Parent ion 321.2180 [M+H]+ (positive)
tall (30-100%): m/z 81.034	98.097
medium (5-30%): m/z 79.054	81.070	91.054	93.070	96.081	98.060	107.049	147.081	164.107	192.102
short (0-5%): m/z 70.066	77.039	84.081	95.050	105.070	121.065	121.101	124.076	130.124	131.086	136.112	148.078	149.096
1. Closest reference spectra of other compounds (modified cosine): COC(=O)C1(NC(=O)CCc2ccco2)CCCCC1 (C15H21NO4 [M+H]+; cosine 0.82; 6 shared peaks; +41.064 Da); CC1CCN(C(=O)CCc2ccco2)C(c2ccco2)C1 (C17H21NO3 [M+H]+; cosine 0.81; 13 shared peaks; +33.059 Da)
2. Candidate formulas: C11H28N8OS (+0.1 ppm), C18H28N2O3 (+2.3 ppm), C13H29ClN6O (+5.0 ppm), C11H25FN8O2 (+7.1 ppm), C13H26F2N6O (-9.0 ppm); 15 CHNOPSFCl formulas within 10 ppm
3. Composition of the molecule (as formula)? C18H28N2O3
4. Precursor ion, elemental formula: C18H29N2O3+
5. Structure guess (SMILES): COC1CCC(NC(=O)N2CCCCCC2c2ccco2)CC1
6. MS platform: Bruker timsTOF Pro 2
7. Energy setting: 40 eV
8. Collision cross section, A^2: 176.5
